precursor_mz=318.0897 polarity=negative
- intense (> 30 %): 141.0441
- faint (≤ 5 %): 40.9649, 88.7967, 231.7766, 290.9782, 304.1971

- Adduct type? [M-H]-
- Formula: C15H14FN3O4
- Functional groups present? carboxylic acid; amide; benzene ring; morpholine; pyrazole; aryl fluoride
- Top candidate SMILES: O=C(O)C1CN(C(=O)c2ccn(-c3ccccc3F)n2)CCO1
- Instrument: Bruker timsTOF Pro 2
- Which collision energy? 40 eV
- CCS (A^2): 182.9
